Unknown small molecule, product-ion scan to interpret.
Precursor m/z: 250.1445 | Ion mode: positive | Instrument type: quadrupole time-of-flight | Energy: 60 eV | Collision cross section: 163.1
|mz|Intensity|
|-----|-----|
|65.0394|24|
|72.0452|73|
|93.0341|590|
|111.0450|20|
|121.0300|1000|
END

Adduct [M+H]+ -> M = 250.1445 - 1.0073 = 249.1372 Da
There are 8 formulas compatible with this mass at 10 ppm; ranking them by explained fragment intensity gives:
C11H20FNO4 -1.7 ppm, 100%
C14H19NO3 +2.9 ppm, 100%
C7H19N7OS +0.2 ppm, 65%
C9H20ClN5O +6.4 ppm, 64%
C7H16FN7O2 +9.1 ppm, 41%
Parsimony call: C14H19NO3 (+2.9 ppm, RDBE 6) beats C11H20FNO4, which covers the fragments equally but needs more heteroatom kinds.
Fragment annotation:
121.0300 C7H5O2+, loss of C7H15NO
93.0341 C6H5O+, loss of C8H15NO2
72.0452 C3H6NO+, loss of C11H14O2
The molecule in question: N,N-dimethyl-4-(oxan-4-yloxy)benzamide (C14H19NO3), SMILES CN(C)C(=O)c1ccc(OC2CCOCC2)cc1.
